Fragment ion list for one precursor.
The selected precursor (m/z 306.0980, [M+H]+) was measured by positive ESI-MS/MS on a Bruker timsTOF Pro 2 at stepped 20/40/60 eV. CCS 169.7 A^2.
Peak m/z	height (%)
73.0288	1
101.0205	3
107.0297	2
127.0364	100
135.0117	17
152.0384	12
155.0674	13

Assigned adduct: [M+H]+. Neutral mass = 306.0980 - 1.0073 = 305.0907 Da.
Accurate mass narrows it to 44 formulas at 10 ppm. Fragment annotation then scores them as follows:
C11H11F4N5O +2.5 ppm, 100%
C8H13ClFN9O -2.7 ppm, 100%
C13H17F2NO3S +3.3 ppm, 100%
C13H12FN5O3 -5.6 ppm, 100%
Explained-intensity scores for C13H17F2NO3S and C11H11F4N5O are indistinguishable; the molecular formula is C13H17F2NO3S (+3.3 ppm, RDBE 5).
The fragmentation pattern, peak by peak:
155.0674 C9H9F2+, loss of C4H9NO3S
152.0384 C4H10NO3S+, loss of C9H8F2
135.0117 C4H7O3S+, loss of C9H11F2N
127.0364 C7H5F2+, loss of C6H13NO3S
The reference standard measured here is N-[1-(2,5-difluorophenyl)propyl]-3-methanesulfonylpropanamide, C13H17F2NO3S, CCC(NC(=O)CCS(C)(=O)=O)c1cc(F)ccc1F.
